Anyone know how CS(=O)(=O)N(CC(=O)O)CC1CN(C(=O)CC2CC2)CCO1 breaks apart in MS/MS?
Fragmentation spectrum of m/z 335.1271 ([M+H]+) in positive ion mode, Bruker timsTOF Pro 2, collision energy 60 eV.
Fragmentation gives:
155.082 | 13 [C7H11N2O2+] / 126.093 | 14 [C7H12NO+] / 124.077 | 7 [C7H10NO+] / 122.028 | 100 [C3H8NO2S+] / 112.076 | 13 [C6H10NO+] / 108.012 | 17 [C2H6NO2S+] / 100.076 | 47 [C5H10NO+] / 98.061 | 65 [C5H8NO+] / 96.045 | 8 [C5H6NO+] / 88.076 | 20 [C4H10NO+] / 88.040 | 7 [C3H6NO2+] / 86.060 | 28 [C4H8NO+] / 84.081 | 6 [C5H10N+] / 84.045 | 21 [C4H6NO+] / 83.049 | 12 [C5H7O+] / 82.065 | 28 [C5H8N+] / 80.050 | 12 [C5H6N+] / 78.985 | 13 [CH3O2S+] / 74.060 | 11 [C3H8NO+] / 70.029 | 11 [C3H4NO+]
Collision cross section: 168.5
